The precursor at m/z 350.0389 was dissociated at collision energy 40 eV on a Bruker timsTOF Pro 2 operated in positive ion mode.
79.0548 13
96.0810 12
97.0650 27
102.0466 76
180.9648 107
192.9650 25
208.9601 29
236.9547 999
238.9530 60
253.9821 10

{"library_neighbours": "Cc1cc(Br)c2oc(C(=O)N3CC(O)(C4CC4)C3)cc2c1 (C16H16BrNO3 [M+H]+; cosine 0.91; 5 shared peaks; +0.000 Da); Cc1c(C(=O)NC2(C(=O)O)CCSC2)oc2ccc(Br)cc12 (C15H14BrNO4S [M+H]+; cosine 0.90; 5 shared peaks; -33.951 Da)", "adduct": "[M+H]+", "formula": "C16H16BrNO3", "smiles": "C=CC1OCCC1NC(=O)c1oc2ccc(Br)cc2c1C"}
